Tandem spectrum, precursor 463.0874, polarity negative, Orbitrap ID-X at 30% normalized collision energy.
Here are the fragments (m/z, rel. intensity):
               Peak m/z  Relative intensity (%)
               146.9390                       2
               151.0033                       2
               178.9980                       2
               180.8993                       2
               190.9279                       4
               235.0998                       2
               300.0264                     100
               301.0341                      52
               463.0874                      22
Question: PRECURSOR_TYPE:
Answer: [M-H]-
Question: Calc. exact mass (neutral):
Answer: 464.0955
Question: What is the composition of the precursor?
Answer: C21H19O12-
Question: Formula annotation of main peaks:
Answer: 301.0341 C15H9O7-; 300.0264 C15H8O7-
Question: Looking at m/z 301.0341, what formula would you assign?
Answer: C15H9O7-
Question: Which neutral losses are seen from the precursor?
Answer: C6H10O5 (an anhydrohexose) to 301.0341
Question: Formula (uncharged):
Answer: C21H20O12
Question: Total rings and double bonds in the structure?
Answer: 12
Question: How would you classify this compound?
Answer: Flavonoids / Flavonoid glycosides
Question: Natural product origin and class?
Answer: Shikimates and Phenylpropanoids; Flavonoids
Question: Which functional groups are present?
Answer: phenol, alcohol, glycoside, benzene ring
Question: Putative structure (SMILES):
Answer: O=c1c(OC2OC(CO)C(O)C(O)C2O)c(-c2ccc(O)c(O)c2)oc2cc(O)cc(O)c12
Question: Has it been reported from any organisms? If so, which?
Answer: Hypericum perforatum, Malus pumila and 1008 more
